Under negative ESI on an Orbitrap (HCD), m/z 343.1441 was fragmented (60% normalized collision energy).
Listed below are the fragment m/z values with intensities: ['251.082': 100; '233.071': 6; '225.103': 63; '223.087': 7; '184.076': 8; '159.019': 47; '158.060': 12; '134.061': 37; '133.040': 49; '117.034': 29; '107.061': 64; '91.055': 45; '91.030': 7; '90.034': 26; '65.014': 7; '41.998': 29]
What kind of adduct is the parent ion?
[M-H]-
Formula:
C22H20N2O2
Molecular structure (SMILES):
Cc1ccc(NC(=O)c2cccc(NC(=O)Cc3ccccc3)c2)cc1
Molecule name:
N-(4-methylphenyl)-3-[(phenylacetyl)amino]benzamide
